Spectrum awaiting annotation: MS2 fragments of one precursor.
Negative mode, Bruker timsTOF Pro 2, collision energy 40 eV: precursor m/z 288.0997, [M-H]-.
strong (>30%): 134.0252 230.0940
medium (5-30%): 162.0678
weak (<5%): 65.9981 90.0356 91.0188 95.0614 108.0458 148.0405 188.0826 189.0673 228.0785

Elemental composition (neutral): C14H15N3O4
Write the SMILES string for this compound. Cc1cc(C(=O)Nc2cccc(OCC(=O)O)c2)n(C)n1
